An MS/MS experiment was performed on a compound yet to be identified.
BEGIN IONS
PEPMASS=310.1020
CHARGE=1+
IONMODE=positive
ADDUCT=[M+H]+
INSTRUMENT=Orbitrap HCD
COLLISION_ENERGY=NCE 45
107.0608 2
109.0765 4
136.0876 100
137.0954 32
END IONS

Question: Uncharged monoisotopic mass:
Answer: 309.0947
Question: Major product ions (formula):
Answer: 109.0765 C6H9N2+
Question: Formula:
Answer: C14H16FN3O2S
Question: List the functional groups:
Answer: sulfonamide, benzene ring, pyrazole, aryl fluoride
Question: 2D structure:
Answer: Cc1ccc(S(=O)(=O)Nc2c3c(nn2C)CCC3)c(F)c1
